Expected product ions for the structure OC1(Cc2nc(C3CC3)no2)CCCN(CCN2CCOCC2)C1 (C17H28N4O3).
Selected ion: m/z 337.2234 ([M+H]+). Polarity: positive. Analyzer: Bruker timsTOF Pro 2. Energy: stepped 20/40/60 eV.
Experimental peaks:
98.097	2
114.092	57
122.097	3
126.092	34
140.108	2
204.114	4
250.156	54
337.224	100
Collision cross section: 179.7
